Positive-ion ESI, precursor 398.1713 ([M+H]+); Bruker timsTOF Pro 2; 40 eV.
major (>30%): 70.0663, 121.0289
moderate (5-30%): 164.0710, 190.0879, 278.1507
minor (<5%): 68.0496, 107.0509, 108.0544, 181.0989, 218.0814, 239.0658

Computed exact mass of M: 397.1638
Precursor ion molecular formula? C21H24N3O5+
Which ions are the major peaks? 278.1507 C14H20N3O3+; 190.0879 C11H12NO2+; 164.0710 C9H10NO2+; 121.0289 C7H5O2+; 107.0509 C7H7O+; 70.0663 C4H8N+
Which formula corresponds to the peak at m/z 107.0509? C7H7O+
If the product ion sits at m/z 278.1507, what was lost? C7H4O2
Any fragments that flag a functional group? 70.0663 = pyrrolinium (proline/pyrrolidine immonium)
What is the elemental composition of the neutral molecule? C21H23N3O5
Compute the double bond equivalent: 12
Annotated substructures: amide; phenol; benzene ring; pyrrolidine
Canonical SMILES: NC(=O)COc1cccc(CNC(=O)C2CCCN2C(=O)c2ccccc2O)c1
